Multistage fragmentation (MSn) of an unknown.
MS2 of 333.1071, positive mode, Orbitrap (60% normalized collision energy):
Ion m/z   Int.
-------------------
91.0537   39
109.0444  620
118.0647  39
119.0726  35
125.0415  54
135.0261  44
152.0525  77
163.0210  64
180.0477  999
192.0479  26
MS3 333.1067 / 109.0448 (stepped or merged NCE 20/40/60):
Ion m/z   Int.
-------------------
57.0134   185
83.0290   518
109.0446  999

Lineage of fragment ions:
C17H18FN2O2S+, minus C10H12N2O2S gives C7H6F+
Adduct	[M+H]+
Formula	C17H17FN2O2S
Smiles	NC(=O)c1c(NC(=O)Cc2ccc(F)cc2)sc2c1CCCC2
Name	2-{[(4-fluorophenyl)acetyl]amino}-4,5,6,7-tetrahydro-1-benzothiophene-3-carboxamide
